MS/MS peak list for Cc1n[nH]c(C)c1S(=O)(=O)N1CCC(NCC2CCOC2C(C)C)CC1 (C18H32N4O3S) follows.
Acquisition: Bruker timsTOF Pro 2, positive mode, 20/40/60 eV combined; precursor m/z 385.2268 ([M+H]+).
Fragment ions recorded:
strong (>30%): 385.2278 [C18H33N4O3S+] 159.0232
medium (5-30%): 242.0945 [C10H16N3O2S+] 188.0496 109.1020 [C8H13+] 84.0810 [C5H10N+] 70.0655 [C4H8N+]
weak (<5%): 214.0648 [C8H12N3O2S+] 161.0192 127.1126 [C8H15O+] 111.0562 82.0657 [C5H8N+]
